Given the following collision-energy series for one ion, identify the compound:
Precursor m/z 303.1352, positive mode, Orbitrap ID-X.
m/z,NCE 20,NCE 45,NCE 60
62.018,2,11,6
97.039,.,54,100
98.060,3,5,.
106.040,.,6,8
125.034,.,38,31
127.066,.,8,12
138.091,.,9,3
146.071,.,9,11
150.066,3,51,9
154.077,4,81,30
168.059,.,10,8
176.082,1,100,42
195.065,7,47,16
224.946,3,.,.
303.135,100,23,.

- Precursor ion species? [M+H]+
- What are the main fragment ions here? 176.082 C9H10N3O+; 154.077 C7H9FN3+; 150.066 C7H8N3O+
- Elemental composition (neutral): C14H15FN6O
- Suggested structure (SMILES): Cc1ncnc(N2CCN(C(=O)c3cnccn3)CC2)c1F
